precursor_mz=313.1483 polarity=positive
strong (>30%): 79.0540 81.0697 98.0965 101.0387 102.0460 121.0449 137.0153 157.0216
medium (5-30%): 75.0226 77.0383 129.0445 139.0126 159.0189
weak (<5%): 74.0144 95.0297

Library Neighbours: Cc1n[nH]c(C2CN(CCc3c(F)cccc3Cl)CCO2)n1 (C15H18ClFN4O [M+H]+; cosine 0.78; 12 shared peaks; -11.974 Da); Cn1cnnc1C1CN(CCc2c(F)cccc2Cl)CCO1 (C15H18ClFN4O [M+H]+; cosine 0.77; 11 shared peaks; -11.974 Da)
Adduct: [M+H]+
Candidate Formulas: C16H22ClFN2O (+1.8 ppm), C9H24N6O2S2 (+2.6 ppm), C12H24O9 (-3.2 ppm), C14H18F2N4O2 (+4.0 ppm), C9H16F4N8 (-7.6 ppm); 34 CHNOPSFCl formulas within 10 ppm
Formula: C16H22ClFN2O
Smiles: c1ccc(F)c(CCNC2CCC(NC(C)=O)CC2)c1Cl
Name: N-(4-{[2-(2-chloro-6-fluorophenyl)ethyl]amino}cyclohexyl)acetamide
Instrument: Bruker timsTOF Pro 2
Collision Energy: 60 eV
Ccs: 168.6
